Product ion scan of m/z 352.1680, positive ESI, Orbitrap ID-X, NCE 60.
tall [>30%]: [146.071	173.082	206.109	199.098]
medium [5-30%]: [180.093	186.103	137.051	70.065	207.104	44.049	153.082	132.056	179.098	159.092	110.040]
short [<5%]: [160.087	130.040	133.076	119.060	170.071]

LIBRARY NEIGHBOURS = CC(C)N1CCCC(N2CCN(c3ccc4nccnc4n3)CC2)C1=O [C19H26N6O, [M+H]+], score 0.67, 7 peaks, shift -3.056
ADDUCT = [M+H]+
CANDIDATE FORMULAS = C18H18FN7 (-0.1 ppm), C11H26N7O2PS (+0.3 ppm), C17H28ClF2NS (+2.3 ppm), C17H22FN3O4 (+3.7 ppm); 26 CHNOPSFCl formulas within 5 ppm
FORMULA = C18H18FN7
PRECURSOR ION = C18H19FN7+
FRAGMENTS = 206.109 C11H13FN3+; 199.098 C11H11N4+; 186.103 C11H12N3+; 180.093 C9H11FN3+; 173.082 C9H9N4+; 146.071 C8H8N3+; 137.051 C7H6FN2+; 70.065 C4H8N+
SMILES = Fc1c(C2CC2)ncnc1N1CCN(c2ncnc3cnccc23)CC1
